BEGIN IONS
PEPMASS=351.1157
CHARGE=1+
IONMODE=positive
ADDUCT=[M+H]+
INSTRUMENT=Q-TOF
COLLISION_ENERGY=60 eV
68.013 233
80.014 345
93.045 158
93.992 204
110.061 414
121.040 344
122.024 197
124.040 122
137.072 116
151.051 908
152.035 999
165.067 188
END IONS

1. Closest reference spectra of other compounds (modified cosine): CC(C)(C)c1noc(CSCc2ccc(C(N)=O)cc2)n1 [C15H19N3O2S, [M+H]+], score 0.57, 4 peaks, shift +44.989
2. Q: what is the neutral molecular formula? C17H16F2N2O4
3. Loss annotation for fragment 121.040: C11H12F2O3
4. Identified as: 3-(3,5-difluorophenyl)-4-{4H,6H,7H-pyrano[3,4-d][1,2]oxazole-3-carbonyl}morpholine
5. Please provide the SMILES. O=C(c1noc2c1COCC2)N1CCOCC1c1cc(F)cc(F)c1
